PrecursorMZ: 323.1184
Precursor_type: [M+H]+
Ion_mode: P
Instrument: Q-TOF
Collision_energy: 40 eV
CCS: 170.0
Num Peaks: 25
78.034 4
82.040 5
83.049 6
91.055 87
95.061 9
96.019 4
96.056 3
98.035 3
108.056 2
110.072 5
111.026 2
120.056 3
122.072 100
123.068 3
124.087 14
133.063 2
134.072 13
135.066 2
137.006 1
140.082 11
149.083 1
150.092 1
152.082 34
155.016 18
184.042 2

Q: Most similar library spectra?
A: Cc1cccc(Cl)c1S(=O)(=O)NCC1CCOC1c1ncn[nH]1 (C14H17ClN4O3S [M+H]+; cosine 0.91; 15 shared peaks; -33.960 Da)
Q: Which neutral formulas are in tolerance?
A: C14H18N4O3S (+3.6 ppm), C8H21Cl2FN6O2 (+7.5 ppm), C15H19N2O4P (+8.9 ppm); 59 CHNOPSFCl formulas within 10 ppm
Q: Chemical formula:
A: C14H18N4O3S
Q: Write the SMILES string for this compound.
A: Cc1ccccc1S(=O)(=O)NCC1CCOC1c1ncn[nH]1
